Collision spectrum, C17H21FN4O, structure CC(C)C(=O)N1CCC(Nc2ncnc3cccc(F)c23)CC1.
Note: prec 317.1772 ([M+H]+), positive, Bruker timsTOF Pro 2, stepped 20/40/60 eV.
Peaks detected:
ProductMz,Abund
84.0808,29
147.0358,9
154.1232,3
164.0624,48
176.0623,5
247.1353,4
317.1773,100
CCS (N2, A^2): 179.9
